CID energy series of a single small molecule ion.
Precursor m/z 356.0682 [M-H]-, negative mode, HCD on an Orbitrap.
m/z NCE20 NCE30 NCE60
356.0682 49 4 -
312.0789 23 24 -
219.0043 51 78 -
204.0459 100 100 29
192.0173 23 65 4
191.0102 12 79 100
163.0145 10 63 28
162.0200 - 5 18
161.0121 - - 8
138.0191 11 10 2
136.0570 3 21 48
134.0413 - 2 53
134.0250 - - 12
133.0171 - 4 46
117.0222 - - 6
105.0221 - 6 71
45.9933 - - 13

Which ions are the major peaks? 312.0789 C16H11FN3O3-, 219.0043 C9H3N2O5-, 192.0173 C8H4N2O4-, 191.0102 C8H3N2O4-, 163.0145 C7H3N2O3-, 162.0200 C8H4NO3-, 136.0570 C8H7FN-, 134.0413 C8H5FN-
What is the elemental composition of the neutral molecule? C17H12FN3O5
Propose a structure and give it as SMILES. O=c1oc2cc([N+](=O)[O-])ccc2n1CC(=O)N1CCc2ccc(F)cc21
